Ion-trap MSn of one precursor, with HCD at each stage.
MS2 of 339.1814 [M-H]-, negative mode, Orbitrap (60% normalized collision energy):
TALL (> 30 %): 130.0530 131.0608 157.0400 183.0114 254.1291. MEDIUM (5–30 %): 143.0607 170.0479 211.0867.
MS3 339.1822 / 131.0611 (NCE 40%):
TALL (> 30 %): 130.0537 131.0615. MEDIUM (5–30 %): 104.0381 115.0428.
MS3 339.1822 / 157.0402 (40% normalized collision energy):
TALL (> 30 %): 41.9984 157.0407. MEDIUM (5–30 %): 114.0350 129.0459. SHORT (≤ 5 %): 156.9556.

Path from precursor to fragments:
C19H23N4O2-, minus C11H16N2O2 gives C8H7N2-
C19H23N4O2-, minus C10H18N2O gives C9H5N2O-
1. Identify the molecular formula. C19H24N4O2
2. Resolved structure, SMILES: CNC(=O)c1cc2cc(NC(=O)C3CCN(C4CC4)CC3)ccc2[nH]1
